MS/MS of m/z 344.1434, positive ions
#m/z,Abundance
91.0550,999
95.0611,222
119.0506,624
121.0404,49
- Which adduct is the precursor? [M+H]+
- Neutral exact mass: 343.1354
- Give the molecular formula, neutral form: C18H21N3O2S
- Anyone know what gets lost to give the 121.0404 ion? C12H17NOS
- Any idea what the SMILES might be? CSCCC(NC(=O)c1cccc(C)c1)C(=O)Nc1cccnc1
- Which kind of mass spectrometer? Bruker timsTOF Pro 2
- Which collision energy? 60 eV
- CCS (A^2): 189.8
